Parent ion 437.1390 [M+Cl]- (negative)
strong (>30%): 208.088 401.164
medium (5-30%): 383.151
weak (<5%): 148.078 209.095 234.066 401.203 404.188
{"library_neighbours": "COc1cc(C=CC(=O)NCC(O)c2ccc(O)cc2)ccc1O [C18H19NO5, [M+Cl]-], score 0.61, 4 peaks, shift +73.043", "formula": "C23H22N4O3", "precursor_ion": "C23H22ClN4O3-", "fragments": "401.164 C23H21N4O3-, 383.151 C23H19N4O2-, 234.066 C14H8N3O-, 208.088 C13H10N3-, 148.078 C9H10NO-", "smiles": "O=C(CN1C(=O)C2CCCCC2C1=O)Nc1ccccc1-c1nc2ccccc2[nH]1", "instrument": "Bruker timsTOF Pro 2", "collision_energy": "stepped 20/40/60 eV", "ccs": "206.3"}
